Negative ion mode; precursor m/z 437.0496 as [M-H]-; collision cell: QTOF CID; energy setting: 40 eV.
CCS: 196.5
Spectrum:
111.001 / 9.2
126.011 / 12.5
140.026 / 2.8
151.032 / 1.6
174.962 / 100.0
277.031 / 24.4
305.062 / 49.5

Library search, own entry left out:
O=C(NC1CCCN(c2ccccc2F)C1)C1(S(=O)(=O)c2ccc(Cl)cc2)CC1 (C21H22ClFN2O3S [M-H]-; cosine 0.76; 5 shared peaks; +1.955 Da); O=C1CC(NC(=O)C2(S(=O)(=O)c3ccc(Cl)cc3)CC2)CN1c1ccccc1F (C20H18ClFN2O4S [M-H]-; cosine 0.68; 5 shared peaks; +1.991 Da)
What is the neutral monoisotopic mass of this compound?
438.0572
Formula:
C20H20Cl2N2O3S
Which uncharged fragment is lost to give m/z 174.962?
C14H15ClN2O
What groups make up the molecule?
amide, sulfone, aniline nitrogen, benzene ring, pyrrolidine, aryl chloride
Output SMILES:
O=C(NC1CCN(c2ccc(Cl)cc2)C1)C1(S(=O)(=O)c2ccc(Cl)cc2)CC1
